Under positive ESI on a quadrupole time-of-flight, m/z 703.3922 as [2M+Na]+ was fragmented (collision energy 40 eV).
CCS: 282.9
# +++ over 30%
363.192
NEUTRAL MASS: 340.2012
FORMULA: C18H24N6O
PRECURSOR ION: C36H48N12NaO2+
RDBE: 10
